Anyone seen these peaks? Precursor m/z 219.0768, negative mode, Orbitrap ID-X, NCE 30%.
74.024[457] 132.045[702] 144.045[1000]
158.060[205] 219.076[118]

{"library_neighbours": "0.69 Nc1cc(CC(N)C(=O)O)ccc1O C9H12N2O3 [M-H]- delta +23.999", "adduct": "[M-H]-", "neutral_mass": "220.0848", "candidate_formulas": "C6H13ClN6O (+0.6 ppm), C9H14F2N2S (-2.3 ppm), C6H12F4N2O2 (+2.7 ppm), C11H12N2O3 (-3.3 ppm), C11H15ClF2 (+4.7 ppm)", "formula": "C11H12N2O3", "precursor_ion": "C11H11N2O3-", "fragments": "158.060 C10H8NO-, 144.045 C9H6NO-, 132.045 C8H6NO-, 74.024 C2H4NO2-", "np_class": "Amino acids and Peptides > Small peptides > Aminoacids", "smiles": "NC(Cc1c[nH]c2ccc(O)cc12)C(=O)O", "name": "5-hydroxy-L-tryptophan", "reported_from": "Homo sapiens"}
